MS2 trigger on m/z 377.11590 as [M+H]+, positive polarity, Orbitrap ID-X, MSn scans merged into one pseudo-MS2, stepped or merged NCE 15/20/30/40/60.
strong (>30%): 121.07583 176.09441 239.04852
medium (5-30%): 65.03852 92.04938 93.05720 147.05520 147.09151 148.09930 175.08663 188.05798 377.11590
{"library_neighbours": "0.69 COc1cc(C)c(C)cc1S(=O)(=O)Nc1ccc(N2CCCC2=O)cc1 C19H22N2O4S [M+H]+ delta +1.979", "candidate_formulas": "C20H17N4O2P (-0.8 ppm), C18H20N2O5S (-1.8 ppm), C11H17F5N6OS (-4.9 ppm); 69 CHNOPSFCl formulas within 5 ppm", "formula": "C18H20N2O5S", "fragments": "239.04852 C10H11N2O3S+; 176.09441 C10H12N2O+; 148.09930 C9H12N2+; 121.07583 C7H9N2+; 93.05720 C6H7N+", "smiles": "COc1ccc(OC)c(S(=O)(=O)Nc2cccc(N3CCCC3=O)c2)c1"}
